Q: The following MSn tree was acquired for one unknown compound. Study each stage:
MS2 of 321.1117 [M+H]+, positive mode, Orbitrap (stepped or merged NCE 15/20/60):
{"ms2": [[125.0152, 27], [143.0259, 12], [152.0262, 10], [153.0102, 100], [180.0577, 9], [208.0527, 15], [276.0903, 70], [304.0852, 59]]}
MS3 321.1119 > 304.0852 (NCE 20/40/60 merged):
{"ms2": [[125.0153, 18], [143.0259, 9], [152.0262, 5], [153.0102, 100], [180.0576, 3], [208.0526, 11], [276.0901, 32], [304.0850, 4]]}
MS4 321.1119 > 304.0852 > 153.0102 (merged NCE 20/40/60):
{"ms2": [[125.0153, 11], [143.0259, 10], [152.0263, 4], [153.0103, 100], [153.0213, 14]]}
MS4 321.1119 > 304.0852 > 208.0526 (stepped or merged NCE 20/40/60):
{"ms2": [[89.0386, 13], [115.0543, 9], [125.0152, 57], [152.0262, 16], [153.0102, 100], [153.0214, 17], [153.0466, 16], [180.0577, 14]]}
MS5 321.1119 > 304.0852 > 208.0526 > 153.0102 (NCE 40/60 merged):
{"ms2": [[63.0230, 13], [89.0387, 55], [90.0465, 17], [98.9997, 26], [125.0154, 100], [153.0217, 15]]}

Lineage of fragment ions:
C15H18ClN4O2+ -(H3N)-> C15H15ClN3O2+ -(C7H9N3O)-> C8H6ClO+
C15H18ClN4O2+ -(H3N)-> C15H15ClN3O2+ -(C4H4N2O)-> C11H11ClNO+ -(C3H5N)-> C8H6ClO+
Question: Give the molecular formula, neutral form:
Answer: C15H17ClN4O2
Question: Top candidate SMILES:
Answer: C(C)(Cn1cccn1)(NC(=O)c1ccc(Cl)c(C)c1)C(N)=O
